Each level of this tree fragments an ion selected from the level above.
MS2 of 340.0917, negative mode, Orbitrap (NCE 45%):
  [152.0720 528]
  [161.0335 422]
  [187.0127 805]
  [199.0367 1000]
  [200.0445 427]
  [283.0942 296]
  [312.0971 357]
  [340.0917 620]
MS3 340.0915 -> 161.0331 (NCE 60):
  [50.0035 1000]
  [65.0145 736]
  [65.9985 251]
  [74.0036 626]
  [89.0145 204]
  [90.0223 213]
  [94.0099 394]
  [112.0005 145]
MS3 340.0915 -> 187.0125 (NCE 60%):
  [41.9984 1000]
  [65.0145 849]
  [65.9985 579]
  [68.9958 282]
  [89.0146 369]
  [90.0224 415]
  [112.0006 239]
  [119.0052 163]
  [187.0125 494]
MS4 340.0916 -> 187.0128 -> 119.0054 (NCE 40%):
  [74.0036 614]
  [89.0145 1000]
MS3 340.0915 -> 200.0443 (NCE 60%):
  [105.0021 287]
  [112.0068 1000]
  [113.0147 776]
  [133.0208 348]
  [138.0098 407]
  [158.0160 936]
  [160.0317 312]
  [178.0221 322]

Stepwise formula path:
C15H13F3N3O3- -(C9H9NO3)-> C6H4F3N2-
C15H13F3N3O3- -(C8H11NO2)-> C7H2F3N2O-
Adduct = [M-H]-
Formula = C15H14F3N3O3
Smiles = FC(F)(F)c1ccc(NC(=O)c2coc(C3CCOCC3)n2)cn1
